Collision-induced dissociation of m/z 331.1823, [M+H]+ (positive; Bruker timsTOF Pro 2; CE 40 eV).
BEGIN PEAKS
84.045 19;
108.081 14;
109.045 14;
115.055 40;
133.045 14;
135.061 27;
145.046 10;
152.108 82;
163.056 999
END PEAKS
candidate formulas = C19H23FN2O2 (+2.0 ppm), C18H28ClFO2 (-3.5 ppm), C14H21F3N6 (-9.0 ppm); 37 CHNOPSFCl formulas within 10 ppm
formula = C19H23FN2O2
precursor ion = C19H24FN2O2+
fragments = 163.056 C10H8FO+; 115.055 C9H7+
smiles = Cc1c(CNC(=O)C2CC2C2CCNCC2)oc2ccc(F)cc12
